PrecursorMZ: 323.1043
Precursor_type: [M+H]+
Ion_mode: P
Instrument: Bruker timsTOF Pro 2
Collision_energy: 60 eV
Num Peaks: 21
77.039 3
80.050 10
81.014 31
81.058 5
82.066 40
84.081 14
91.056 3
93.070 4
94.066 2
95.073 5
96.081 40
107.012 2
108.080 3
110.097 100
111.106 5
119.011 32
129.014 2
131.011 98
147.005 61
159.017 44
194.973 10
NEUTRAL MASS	322.0963
PRECURSOR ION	C13H18F3N2O2S+
FRAGMENTS	131.011 C6H2F3+; 110.097 C7H12N+; 96.081 C6H10N+; 84.081 C5H10N+; 82.066 C5H8N+
DIAGNOSTIC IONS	84.081 = tetrahydropyridinium (piperidine type); 77.039 = phenyl
FORMULA	C13H17F3N2O2S
RDBE	5
GROUPS	primary amine, sulfonamide, benzene ring, piperidine, aryl fluoride
SMILES	CC(N)C1CCCCN1S(=O)(=O)c1ccc(F)c(F)c1F
NAME	1-[1-(2,3,4-trifluorobenzenesulfonyl)piperidin-2-yl]ethan-1-amine
